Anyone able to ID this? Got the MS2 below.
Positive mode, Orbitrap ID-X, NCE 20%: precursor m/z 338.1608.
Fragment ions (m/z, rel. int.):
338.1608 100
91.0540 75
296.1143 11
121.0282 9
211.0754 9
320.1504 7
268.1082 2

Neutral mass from [M+H]+: 338.1608 - 1.0073 = 337.1535 Da.
Even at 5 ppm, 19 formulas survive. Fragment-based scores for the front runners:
C18H19N5O2 -1.0 ppm, 100%
C9H21FN9O2P -1.4 ppm, 100%
C10H21ClFN9O -1.9 ppm, 100%
Tied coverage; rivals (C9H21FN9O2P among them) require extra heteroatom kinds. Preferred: C18H19N5O2, -1.0 ppm, RDBE 12.
Major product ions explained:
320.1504 C18H18N5O+, loss of water (H2O)
296.1143 C15H14N5O2+, loss of propene (C3H6)
211.0754 C14H11O2+, loss of C4H9N5
121.0282 C7H5O2+, loss of C11H15N5
91.0540 C7H7+, loss of C11H13N5O2; benzyl/tropylium
Assigned: 3-(benzyloxy)-N-(2-propyl-2H-tetrazol-5-yl)benzamide / C18H19N5O2 / CCCn1nnc(NC(=O)c2cccc(OCc3ccccc3)c2)n1
